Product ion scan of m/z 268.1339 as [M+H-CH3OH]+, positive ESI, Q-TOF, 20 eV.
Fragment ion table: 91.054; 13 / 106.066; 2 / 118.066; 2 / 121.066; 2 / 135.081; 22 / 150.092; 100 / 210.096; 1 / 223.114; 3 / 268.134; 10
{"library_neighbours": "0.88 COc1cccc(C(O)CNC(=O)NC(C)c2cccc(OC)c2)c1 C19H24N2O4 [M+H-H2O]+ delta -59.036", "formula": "C18H21NO3", "precursor_ion": "C17H18NO2+", "fragments": "150.092 C9H12NO+, 135.081 C9H11O+, 91.054 C7H7+", "diagnostic_ions": "91.054 = benzyl/tropylium", "smiles": "COc1ccc(CCNC(=O)C(OC)c2ccccc2)cc1", "name": "2-methoxy-N-[2-(4-methoxyphenyl)ethyl]-2-phenylacetamide"}
